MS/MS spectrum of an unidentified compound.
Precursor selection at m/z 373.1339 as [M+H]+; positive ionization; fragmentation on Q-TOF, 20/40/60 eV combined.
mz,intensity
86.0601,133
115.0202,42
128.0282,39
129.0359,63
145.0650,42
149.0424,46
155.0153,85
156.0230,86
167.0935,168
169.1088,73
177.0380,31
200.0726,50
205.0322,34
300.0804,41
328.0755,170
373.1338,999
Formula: C18H20N4O3S
Smiles: C(C(=O)N(C)C)n1c(C)nnc1SCc1cc(=O)oc2cc(C)ccc12
